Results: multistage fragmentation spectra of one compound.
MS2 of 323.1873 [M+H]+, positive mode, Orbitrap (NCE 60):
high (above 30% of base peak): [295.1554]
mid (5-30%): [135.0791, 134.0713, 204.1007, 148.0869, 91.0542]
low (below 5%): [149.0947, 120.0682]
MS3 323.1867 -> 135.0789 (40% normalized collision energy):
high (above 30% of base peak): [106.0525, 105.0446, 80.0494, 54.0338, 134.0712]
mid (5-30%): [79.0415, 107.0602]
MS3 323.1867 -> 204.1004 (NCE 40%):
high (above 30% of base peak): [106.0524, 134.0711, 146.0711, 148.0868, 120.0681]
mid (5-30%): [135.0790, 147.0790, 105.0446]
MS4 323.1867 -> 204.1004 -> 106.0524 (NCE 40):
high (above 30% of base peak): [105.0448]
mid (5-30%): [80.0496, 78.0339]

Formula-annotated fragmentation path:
C19H23N4O+ -(C12H14NO)-> C7H9N3+
C19H23N4O+ -(C9H11)-> C10H12N4O+ -(C4H6N2O)-> C6H6N2+
Question: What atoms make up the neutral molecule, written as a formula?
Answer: C19H22N4O
Question: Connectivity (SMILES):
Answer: O=C1CN(c2cc(C3CCC3)ncn2)CCN1Cc1ccccc1
